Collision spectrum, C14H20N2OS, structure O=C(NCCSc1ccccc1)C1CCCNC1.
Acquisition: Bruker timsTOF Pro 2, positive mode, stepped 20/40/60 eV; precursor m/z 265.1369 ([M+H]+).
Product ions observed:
84.0816,51.6  109.0112,33.7  112.0762,30.9  135.0268,9.7  137.0424,47.2  154.0688,4.0  155.1185,2.4  166.0688,2.5  236.1109,4.8  265.1376,100.0
CCS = 165.6
